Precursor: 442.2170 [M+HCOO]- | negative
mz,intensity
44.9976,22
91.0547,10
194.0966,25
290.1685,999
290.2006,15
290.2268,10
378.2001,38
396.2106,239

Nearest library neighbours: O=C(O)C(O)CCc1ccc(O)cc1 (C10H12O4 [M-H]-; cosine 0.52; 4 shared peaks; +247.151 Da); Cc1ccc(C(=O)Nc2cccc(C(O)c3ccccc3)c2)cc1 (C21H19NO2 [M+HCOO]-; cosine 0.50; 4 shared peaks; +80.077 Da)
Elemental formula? C23H31N3OS
Formula, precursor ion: C24H32N3O3S-
What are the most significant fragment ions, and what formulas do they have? 396.2106 C23H30N3OS-; 378.2001 C23H28N3S-; 290.1685 C16H24N3S-
Inferred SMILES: N(C(=S)NC1CCCCC1N(C)C)C(c1ccccc1)C(O)c1ccccc1
Which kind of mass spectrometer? Orbitrap ID-X
Energy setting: stepped or merged NCE 15/20/60
